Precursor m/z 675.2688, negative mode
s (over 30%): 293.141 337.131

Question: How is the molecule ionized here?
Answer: [2M-H]-
Question: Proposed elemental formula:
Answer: C18H18N4O3
Question: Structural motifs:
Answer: carboxylic acid, methoxy, benzene ring, pyrrolidine, pyrazole, pyrimidine
Question: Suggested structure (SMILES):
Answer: COC1(C(=O)O)CCN(c2cc(-c3ccccc3)nc3ccnn23)C1
Question: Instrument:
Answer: Bruker timsTOF Pro 2
Question: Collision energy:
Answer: 40 eV
Question: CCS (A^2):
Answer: 248.8
